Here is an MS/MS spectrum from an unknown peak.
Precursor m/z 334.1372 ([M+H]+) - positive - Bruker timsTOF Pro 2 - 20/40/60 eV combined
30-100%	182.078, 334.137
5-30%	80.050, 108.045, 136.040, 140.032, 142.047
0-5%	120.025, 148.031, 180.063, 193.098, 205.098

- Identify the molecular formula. C17H17F2N3O2
- Top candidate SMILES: Cn1ccc(C(=O)NC2CCN(c3c(F)cccc3F)C2)cc1=O
